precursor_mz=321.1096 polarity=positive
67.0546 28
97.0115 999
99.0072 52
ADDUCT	[M+H]+
NEUTRAL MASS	320.1017
CANDIDATE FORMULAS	C16H20N2OS2 (+1.9 ppm), C9H18F2N2O8 (-2.5 ppm), C14H25O2PS2 (-3.2 ppm), C13H18F2N2O3S (+5.3 ppm), C10H16F4N2O5 (+8.7 ppm); 68 CHNOPSFCl formulas within 10 ppm
FORMULA	C16H20N2OS2
PRECURSOR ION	C16H21N2OS2+
FRAGMENTS	97.0115 C5H5S+
GROUPS	amide, primary amine, thiophene
SMILES	NC1CCC(C(=O)N(Cc2cccs2)Cc2cccs2)C1
INSTRUMENT	Bruker timsTOF Pro 2
COLLISION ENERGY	60 eV
CCS	174.7
